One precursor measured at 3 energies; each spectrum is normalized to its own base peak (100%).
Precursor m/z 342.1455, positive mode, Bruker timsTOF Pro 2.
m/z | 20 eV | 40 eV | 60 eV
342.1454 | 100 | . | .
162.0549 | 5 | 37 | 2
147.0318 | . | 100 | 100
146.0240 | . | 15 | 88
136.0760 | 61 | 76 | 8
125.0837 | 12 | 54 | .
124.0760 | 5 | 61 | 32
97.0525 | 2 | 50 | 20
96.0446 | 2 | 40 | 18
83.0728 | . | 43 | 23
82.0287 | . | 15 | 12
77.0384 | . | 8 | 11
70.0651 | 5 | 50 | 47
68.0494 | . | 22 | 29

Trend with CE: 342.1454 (C18H20N3O4+) dominant early, 147.0318 (C8H5NO2+) dominant late.
{"adduct": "[M+H]+", "fragments": "162.0549 C9H8NO2+; 147.0318 C8H5NO2+; 146.0240 C8H4NO2+; 136.0760 C8H10NO+; 125.0837 C7H11NO+; 124.0760 C7H10NO+; 97.0525 C5H7NO+; 96.0446 C5H6NO+", "formula": "C18H19N3O4", "smiles": "COc1cc(C#N)ccc1OCC(=O)N1CCCC1c1cc(C)no1"}
